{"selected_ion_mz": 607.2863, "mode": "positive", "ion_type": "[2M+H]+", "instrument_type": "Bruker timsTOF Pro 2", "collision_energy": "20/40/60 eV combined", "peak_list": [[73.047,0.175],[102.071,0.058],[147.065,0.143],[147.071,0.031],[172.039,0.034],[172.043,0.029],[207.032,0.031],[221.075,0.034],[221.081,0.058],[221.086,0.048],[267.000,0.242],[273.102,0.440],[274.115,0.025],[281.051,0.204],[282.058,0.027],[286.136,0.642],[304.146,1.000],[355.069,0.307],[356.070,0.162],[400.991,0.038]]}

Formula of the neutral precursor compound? C16H18FN3O2. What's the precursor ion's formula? C32H37F2N6O4+. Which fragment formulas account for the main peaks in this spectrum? 304.146 C16H19FN3O2+, 286.136 C16H17FN3O+, 102.071 C5H9FN+. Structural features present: amide, secondary amine, benzene ring, pyridine, pyrrolidine. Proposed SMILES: CNCC1CC(F)CN1C(=O)c1cc2ccccc2c(=O)[nH]1.
